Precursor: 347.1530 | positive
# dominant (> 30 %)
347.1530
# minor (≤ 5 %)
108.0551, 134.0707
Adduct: [M+H]+
Candidate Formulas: C17H22N4O2S (-1.8 ppm), C16H26O6S (+2.1 ppm), C10H19FN10OS (+2.7 ppm); 32 CHNOPSFCl formulas within 5 ppm
Formula: C17H22N4O2S
Smiles: Cc1cc(C)c(C)c(S(=O)(=O)NC2CN(c3cnccn3)C2)c1C
Instrument: Orbitrap ID-X
Collision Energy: 15% (normalized)
